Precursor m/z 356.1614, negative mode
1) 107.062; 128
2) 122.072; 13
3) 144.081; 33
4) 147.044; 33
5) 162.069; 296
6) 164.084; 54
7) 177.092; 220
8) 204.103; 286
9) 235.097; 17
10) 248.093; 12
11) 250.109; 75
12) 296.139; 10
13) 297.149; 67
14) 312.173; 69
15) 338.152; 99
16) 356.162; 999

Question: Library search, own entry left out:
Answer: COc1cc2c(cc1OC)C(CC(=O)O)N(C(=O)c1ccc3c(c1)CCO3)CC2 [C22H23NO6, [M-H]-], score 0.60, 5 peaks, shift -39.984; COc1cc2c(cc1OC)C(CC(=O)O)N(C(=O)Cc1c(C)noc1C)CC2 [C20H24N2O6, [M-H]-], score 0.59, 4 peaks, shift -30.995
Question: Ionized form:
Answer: [M-H]-
Question: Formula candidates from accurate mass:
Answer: C19H23N3O4 (-0.5 ppm), C10H28N7O3PS (-7.1 ppm), C14H29FNO6P (-8.3 ppm); 56 CHNOPSFCl formulas within 10 ppm
Question: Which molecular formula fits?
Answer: C19H23N3O4
Question: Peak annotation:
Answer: 204.103 C12H14NO2-; 177.092 C11H13O2-; 162.069 C8H8N3O-
Question: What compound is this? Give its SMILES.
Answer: COc1cc2c(cc1OC)C(CC(=O)O)N(Cc1nccnc1C)CC2
Question: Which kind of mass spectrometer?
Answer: Bruker timsTOF Pro 2
Question: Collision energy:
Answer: 20 eV
Question: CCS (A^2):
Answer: 192.7
